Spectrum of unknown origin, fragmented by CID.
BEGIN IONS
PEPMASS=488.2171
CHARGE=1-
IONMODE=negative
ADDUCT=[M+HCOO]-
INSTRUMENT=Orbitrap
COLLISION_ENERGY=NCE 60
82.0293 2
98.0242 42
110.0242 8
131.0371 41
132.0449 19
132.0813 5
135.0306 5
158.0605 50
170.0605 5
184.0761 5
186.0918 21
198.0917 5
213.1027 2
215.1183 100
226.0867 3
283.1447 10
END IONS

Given [M+HCOO]-, one obtains M = 488.2171 - 44.9982 = 443.2189 Da.
Taking C27H29N3O3 from the 57 candidates at 5 ppm (-4.5 ppm error, RDBE 15).
Annotated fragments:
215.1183 C13H15N2O-, loss of C15H15NO4
186.0918 C12H12NO-, loss of C16H18N2O4
158.0605 C10H8NO-, loss of C18H22N2O4
131.0371 C8H5NO-, loss of C20H25N2O4
98.0242 C4H4NO2-, loss of C24H26N2O3
Assign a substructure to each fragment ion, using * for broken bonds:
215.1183 *N1CCC(C2C(=O)Nc3ccccc32)CC1
131.0371 *C1C(=O)Nc2ccccc21
Match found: C27H29N3O3 / O=C1Nc2ccccc2C1C1CCN(C(=O)C2CC(=O)N(c3ccc4c(c3)CCC4)C2)CC1
